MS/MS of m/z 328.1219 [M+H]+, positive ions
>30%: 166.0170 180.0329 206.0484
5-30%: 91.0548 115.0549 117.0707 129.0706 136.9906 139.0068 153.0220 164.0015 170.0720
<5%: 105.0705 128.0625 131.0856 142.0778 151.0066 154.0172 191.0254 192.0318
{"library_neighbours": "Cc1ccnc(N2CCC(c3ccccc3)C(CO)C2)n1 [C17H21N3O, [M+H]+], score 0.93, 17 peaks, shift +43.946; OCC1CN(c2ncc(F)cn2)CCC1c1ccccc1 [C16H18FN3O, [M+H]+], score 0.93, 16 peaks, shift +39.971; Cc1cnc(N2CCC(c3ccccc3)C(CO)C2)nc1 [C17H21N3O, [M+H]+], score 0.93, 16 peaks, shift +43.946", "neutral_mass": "327.1138", "candidate_formulas": "C18H18ClN3O (+2.4 ppm), C14H24Cl2FNO2 (-6.7 ppm), C11H15ClFN9 (+7.1 ppm); 49 CHNOPSFCl formulas within 10 ppm", "formula": "C18H18ClN3O", "fragments": "206.0484 C10H9ClN3+; 180.0329 C8H7ClN3+; 166.0170 C7H5ClN3+; 164.0015 C7H3ClN3+; 136.9906 C6H2ClN2+; 129.0706 C10H9+; 117.0707 C9H9+; 91.0548 C7H7+", "diagnostic_ions": "91.0548 = benzyl/tropylium", "groups": "alcohol, nitrile, benzene ring, pyridine, piperidine, aryl chloride", "smiles": "N#Cc1cnc(N2CCC(c3ccccc3)C(CO)C2)c(Cl)c1", "instrument": "Bruker timsTOF Pro 2", "collision_energy": "40 eV", "ccs": "177.5"}
